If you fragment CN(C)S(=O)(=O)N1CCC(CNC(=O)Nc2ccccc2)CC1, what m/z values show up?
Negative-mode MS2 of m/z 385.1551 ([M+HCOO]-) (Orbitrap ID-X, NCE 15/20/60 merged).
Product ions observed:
intense [over 30%] | 44.9976 / 92.0499 [C6H6N-] / 339.1490 [C15H23N4O3S-]
moderate [5 to 30%] | 385.1544
